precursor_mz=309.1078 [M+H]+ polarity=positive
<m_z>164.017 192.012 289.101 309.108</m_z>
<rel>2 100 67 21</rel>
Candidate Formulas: C15H17FN2O2S (+3.4 ppm), C13H19F2O4P (+5.3 ppm), C8H18F2N2O8 (-8.4 ppm), C14H16F4O3 (-9.8 ppm); 57 CHNOPSFCl formulas within 10 ppm
Formula: C15H17FN2O2S
Precursor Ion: C15H18FN2O2S+
Neutral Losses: FH (hydrogen fluoride) to 289.101
Name: 3-fluoro-3-methyl-1-[5-(2-methyl-1,3-thiazol-4-yl)furan-3-carbonyl]piperidine
Smiles: C1N(C(=O)c2coc(-c3csc(C)n3)c2)CCCC1(C)F
Instrument: Bruker timsTOF Pro 2
Collision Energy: 20 eV
Ccs: 172.7
